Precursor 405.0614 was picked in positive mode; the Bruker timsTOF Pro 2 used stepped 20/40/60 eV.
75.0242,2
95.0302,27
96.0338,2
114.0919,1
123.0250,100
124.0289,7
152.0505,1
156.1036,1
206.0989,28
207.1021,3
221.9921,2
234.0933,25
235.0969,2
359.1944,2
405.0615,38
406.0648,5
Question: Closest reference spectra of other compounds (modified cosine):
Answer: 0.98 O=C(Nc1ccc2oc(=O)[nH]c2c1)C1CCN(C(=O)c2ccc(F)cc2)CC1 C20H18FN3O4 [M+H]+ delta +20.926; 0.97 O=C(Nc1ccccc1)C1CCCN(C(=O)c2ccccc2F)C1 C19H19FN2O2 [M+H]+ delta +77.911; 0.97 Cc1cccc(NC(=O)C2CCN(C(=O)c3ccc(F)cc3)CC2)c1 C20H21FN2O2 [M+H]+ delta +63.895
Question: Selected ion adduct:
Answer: [M+H]+
Question: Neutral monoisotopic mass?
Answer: 404.0536
Question: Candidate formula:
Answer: C19H18BrFN2O2
Question: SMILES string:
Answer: O=C(Nc1ccc(Br)cc1)C1CCN(C(=O)c2ccc(F)cc2)CC1
